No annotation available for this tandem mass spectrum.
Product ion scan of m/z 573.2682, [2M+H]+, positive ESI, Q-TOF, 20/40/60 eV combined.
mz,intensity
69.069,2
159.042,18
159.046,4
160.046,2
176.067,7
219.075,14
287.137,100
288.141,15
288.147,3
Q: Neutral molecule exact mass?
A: 286.1293
Q: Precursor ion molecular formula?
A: C28H35F6N4O2+
Q: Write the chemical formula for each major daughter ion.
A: 287.137 C14H18F3N2O+, 176.067 C8H9F3N+, 159.042 C8H6F3+
Q: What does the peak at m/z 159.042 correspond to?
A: C8H6F3+
Q: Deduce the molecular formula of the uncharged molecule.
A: C14H17F3N2O
Q: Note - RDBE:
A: 6
Q: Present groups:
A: urea, benzene ring, trifluoromethyl
Q: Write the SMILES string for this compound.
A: O=C(NCc1ccc(C(F)(F)F)cc1)NC1CCCC1
Q: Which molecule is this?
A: 3-cyclopentyl-1-{[4-(trifluoromethyl)phenyl]methyl}urea
